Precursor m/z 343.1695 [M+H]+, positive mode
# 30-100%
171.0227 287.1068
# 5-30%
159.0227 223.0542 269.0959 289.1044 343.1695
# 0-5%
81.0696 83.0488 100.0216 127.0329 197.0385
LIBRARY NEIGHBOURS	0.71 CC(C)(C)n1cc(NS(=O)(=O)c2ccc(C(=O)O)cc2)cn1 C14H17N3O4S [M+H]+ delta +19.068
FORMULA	C16H26N2O4S
SMILES	Cc1nc(NCC(O)C2CCOCC2)sc1C(=O)OC(C)(C)C
NAME	tert-butyl 2-{[2-hydroxy-2-(oxan-4-yl)ethyl]amino}-4-methyl-1,3-thiazole-5-carboxylate
INSTRUMENT	Bruker timsTOF Pro 2
COLLISION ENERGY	20/40/60 eV combined
CCS	189.7
